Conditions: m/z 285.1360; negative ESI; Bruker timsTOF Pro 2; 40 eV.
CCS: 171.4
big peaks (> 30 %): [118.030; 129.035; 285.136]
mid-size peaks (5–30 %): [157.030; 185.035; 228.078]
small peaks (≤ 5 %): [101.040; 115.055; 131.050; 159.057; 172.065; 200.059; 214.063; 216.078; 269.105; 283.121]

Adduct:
[M-H]-
Anyone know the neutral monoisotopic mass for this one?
286.1430
What's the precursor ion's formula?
C15H17N4O2-
Label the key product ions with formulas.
228.078 C12H10N3O2-; 216.078 C11H10N3O2-; 214.063 C11H8N3O2-; 185.035 C10H5N2O2-; 159.057 C9H7N2O-
Which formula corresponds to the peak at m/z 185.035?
C10H5N2O2-
Determine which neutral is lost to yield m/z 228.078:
C3H7N
What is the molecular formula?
C15H18N4O2
Unsaturation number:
9
Which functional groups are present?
amide; phenol; secondary amine; benzene ring; piperazine; pyrazole
Tentative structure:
CC1CN(C(=O)c2cc(-c3ccccc3O)[nH]n2)CCN1
